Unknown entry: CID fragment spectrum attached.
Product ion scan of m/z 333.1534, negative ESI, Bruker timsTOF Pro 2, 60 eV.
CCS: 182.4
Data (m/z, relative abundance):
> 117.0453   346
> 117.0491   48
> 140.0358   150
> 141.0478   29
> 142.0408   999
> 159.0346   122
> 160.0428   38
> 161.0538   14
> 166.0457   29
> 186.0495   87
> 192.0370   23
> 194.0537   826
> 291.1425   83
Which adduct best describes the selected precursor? [M-H]-
Which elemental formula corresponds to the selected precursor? C17H19F2N4O-
Precursor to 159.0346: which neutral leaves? C8H15FN2O
What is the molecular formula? C17H20F2N4O
Assigned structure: c1cccc2nc(C(F)F)nc(NCC3CCN(C(C)=O)CC3)c12
Best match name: 1-[4-({[2-(difluoromethyl)quinazolin-4-yl]amino}methyl)piperidin-1-yl]ethan-1-one
